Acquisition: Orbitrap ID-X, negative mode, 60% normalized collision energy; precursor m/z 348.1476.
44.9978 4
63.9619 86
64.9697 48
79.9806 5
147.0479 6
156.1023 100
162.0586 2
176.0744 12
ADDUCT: [M+HCOO]-
FORMULA: C14H25NO4S
SMILES: O=C(O)CCC1CCCN(S(=O)(=O)CCC2CCC2)C1
